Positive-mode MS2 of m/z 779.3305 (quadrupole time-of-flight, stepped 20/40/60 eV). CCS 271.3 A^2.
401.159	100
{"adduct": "[2M+Na]+", "neutral_mass": "378.1692", "formula": "C21H22N4O3"}
